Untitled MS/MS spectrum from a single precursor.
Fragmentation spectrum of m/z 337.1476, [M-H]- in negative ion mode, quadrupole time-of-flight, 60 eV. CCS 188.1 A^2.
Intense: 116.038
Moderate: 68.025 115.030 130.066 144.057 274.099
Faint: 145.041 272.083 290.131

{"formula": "C19H19FN4O", "smiles": "CC(C)(CNC(=O)c1ccc(-n2cnnc2)cc1)c1ccccc1F"}
